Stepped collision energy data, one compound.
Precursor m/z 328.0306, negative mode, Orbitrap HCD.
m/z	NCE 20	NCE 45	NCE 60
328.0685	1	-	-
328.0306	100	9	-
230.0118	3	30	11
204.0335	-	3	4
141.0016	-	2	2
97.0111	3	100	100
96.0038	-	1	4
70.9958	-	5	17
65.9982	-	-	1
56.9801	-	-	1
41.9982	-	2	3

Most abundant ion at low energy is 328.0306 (C16H11ClN3OS-); at high energy it is 97.0111 (C5H5S-).
1. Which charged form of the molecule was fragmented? [M-H]-
2. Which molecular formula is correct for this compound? C16H12ClN3OS
3. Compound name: N-[2-(4-chlorophenyl)pyrimidin-5-yl]-3-methylthiophene-2-carboxamide
4. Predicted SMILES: Cc1ccsc1C(=O)Nc1cnc(-c2ccc(Cl)cc2)nc1
